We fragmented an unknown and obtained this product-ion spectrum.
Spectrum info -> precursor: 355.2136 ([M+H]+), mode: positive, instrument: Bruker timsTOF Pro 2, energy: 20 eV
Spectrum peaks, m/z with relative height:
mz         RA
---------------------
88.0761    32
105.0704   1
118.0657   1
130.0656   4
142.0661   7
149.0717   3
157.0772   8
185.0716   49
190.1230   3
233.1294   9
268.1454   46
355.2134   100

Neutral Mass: 354.2056
Precursor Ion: C20H27N4O2+
Fragments: 268.1454 C16H18N3O+, 233.1294 C13H17N2O2+, 157.0772 C10H9N2+, 142.0661 C10H8N+, 88.0761 C4H10NO+
Neutral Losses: C4H9NO (morpholine) to 268.1454
Formula: C20H26N4O2
Rdbe: 10
Groups: tertiary amine; nitrile; benzene ring; morpholine
Smiles: CC(C)Cc1nc(C#N)c(NCC(c2ccccc2)N2CCOCC2)o1
